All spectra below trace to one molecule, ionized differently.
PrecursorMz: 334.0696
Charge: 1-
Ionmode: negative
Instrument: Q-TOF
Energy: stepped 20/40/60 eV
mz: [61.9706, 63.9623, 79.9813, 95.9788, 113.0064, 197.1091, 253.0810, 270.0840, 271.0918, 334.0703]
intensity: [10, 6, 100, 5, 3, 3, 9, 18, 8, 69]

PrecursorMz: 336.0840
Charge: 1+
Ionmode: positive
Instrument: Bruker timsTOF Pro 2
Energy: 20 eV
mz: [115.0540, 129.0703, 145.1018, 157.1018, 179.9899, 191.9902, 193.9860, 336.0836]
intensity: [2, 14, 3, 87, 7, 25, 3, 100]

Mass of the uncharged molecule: 335.0769 from 334.0696 as [M-H]-, 335.0767 from 336.0840 as [M+H]+.
Formula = C15H17N3O2S2
Fragments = from the [M+H]+ precursor, 157.1018 C12H13+, 145.1018 C11H13+, 129.0703 C10H9+
Smiles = NS(=O)(=O)c1cnc(NCC2CC23CCc2ccccc23)s1
